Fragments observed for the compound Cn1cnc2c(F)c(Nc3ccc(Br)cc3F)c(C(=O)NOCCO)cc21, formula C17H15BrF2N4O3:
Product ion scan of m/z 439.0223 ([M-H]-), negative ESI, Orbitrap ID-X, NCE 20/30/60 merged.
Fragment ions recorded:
{mz:439.0211, abundance:17, ion:C17H14BrF2N4O3-; mz:376.9844, abundance:24, ion:C15H8BrF2N4O-; mz:361.9608, abundance:10; mz:358.9939, abundance:6, ion:C15H9BrFN4O-; mz:357.9857, abundance:12; mz:356.9781, abundance:15, ion:C15H7BrFN4O-; mz:355.9704, abundance:3; mz:341.9544, abundance:4; mz:336.9717, abundance:4, ion:C15H6BrN4O-; mz:328.9832, abundance:2, ion:C14H7BrFN4-; mz:189.0208, abundance:3; mz:161.0147, abundance:8; mz:133.0200, abundance:7; mz:78.9183, abundance:100, ion:Br-; mz:41.9980, abundance:3, ion:CNO-}
